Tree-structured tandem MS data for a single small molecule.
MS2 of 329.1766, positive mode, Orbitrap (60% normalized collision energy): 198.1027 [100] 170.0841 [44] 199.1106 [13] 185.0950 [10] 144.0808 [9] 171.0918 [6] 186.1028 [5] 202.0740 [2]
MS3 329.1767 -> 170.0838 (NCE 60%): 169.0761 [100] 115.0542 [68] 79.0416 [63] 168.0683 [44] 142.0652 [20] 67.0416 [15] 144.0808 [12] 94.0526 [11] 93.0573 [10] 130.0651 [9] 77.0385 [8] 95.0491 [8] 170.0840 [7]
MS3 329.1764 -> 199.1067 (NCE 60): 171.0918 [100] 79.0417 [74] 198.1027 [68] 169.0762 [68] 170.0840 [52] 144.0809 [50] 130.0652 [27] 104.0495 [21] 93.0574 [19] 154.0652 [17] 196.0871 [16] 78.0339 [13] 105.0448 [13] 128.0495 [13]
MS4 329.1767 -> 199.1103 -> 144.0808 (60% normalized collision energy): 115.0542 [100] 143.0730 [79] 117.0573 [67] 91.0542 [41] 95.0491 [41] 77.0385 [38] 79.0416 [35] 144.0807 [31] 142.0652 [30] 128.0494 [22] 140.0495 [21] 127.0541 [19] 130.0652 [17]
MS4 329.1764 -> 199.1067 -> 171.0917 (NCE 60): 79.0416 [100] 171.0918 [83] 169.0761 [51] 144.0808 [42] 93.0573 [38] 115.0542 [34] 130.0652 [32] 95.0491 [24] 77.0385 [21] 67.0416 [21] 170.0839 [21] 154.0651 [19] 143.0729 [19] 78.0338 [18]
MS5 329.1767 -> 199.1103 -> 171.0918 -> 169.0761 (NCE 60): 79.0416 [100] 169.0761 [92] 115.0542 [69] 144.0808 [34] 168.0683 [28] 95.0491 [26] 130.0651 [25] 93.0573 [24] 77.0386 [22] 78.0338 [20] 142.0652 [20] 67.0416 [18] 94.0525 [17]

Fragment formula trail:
C21H21N4+ -(C10H11N2)-> C11H10N2+
C21H21N4+ -(C9H8N)-> C12H13N3+ -(C2H3N2)-> C10H10N+
C21H21N4+ -(C9H8N)-> C12H13N3+ -(CH2N)-> C11H11N2+ -(H2)-> C11H9N2+
Q: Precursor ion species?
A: [M+H]+
Q: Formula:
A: C21H20N4
Q: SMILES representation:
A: c1cnccc1Nc1ccc(NCCc2c[nH]c3ccccc23)cc1
Q: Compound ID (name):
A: Serdemetan
